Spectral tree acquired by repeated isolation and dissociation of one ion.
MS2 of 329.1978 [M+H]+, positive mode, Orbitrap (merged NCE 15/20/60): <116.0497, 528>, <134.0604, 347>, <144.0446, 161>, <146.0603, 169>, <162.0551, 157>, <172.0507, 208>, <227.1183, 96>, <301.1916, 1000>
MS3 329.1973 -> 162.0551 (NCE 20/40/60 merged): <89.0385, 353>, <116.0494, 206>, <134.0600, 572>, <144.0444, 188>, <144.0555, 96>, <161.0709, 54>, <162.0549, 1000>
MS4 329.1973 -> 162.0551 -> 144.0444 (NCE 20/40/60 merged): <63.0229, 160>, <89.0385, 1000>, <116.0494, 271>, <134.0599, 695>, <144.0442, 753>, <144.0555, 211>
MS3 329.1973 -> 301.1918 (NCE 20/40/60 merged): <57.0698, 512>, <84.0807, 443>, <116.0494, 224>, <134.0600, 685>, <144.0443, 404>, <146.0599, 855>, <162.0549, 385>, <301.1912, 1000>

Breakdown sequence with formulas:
C18H25N4O2+ -(N2)-> C18H25N2O2+
1. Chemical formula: C18H24N4O2
2. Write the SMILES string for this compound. CC(C)COC1CCN(C(=O)c2ccccc2-n2ccnn2)CC1
